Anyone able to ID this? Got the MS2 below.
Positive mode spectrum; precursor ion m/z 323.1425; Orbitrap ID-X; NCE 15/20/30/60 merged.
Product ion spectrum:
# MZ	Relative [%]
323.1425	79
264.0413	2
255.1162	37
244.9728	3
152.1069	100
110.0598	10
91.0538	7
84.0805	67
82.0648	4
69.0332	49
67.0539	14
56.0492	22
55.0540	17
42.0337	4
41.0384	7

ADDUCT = [M+H]+
FORMULA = C16H22N2O3S
SMILES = Cc1ccccc1S(=O)(=O)NC1CCN(C(=O)C2CC2)CC1
